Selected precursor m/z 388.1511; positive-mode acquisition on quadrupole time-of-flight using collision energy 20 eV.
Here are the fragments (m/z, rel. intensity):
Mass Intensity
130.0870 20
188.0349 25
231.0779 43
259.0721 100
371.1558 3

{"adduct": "[M+H]+", "formula": "C19H21N3O6", "precursor_ion": "C19H22N3O6+", "smiles": "CN(CC(=O)N1CCCC(C(=O)O)C1)C(=O)c1ccc2c(c1)C(=O)N(C)C2=O"}
